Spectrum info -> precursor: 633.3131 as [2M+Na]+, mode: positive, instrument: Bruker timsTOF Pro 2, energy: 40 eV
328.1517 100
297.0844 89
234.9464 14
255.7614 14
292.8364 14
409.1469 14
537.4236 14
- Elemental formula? C17H23NO4
